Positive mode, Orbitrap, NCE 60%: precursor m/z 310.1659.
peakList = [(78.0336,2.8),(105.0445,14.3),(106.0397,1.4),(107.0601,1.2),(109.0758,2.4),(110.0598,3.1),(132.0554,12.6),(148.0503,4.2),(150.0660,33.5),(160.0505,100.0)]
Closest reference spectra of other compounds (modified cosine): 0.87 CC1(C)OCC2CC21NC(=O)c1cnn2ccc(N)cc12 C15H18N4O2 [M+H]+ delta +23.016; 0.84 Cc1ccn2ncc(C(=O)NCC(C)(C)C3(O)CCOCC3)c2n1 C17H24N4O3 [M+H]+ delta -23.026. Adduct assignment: [M+H]+. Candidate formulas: C9H20F5N5O (-0.6 ppm), C17H19N5O (-1.1 ppm), C16H23NO5 (+3.2 ppm), C14H20FN5O2 (-4.8 ppm); 11 CHNOPSFCl formulas within 5 ppm. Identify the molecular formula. C17H19N5O. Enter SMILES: Cc1[nH]nc2ncc(C(=O)N(Cc3ccccn3)C(C)C)cc12.
